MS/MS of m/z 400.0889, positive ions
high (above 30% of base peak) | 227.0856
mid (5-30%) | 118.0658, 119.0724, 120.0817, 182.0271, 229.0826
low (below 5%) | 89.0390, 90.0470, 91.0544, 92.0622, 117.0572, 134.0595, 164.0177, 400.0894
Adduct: [M+H]+
Candidate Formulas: C17H19ClFN3O3S (-0.9 ppm), C11H22F4N3O2PS2 (-2.7 ppm), C18H14F5N3S (-3.1 ppm), C17H18FNO7S (+7.1 ppm), C17H19ClF5NS (-7.7 ppm); 194 CHNOPSFCl formulas within 10 ppm
Formula: C17H19ClFN3O3S
Groups: amide, aniline nitrogen, sulfonamide, benzene ring, aryl fluoride, aryl chloride
Smiles: Cc1ccc(NCC(=O)Nc2ccc(Cl)cc2F)cc1S(=O)(=O)N(C)C
Instrument: Bruker timsTOF Pro 2
Collision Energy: stepped 20/40/60 eV
Ccs: 194.7
